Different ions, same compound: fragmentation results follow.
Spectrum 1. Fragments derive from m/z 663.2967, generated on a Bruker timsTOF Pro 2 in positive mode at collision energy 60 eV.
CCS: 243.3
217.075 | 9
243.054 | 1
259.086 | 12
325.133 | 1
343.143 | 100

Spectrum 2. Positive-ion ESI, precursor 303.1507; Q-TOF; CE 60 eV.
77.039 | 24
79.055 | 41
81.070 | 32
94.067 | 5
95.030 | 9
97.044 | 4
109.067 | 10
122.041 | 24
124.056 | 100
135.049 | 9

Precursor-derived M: 320.1537 from 663.2967 as [2M+Na]+; 320.1540 from 303.1507 as [M+H-H2O]+.
{"formula": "C17H21FN2O3", "fragments": "from the [M+H-H2O]+ precursor, 124.056 C7H7FN+; 122.041 C7H5FN+; 81.070 C6H9+; 79.055 C6H7+; 77.039 C6H5+", "smiles": "O=C(CC1(O)CCCC1)NC1CCN(c2ccccc2F)C1=O"}
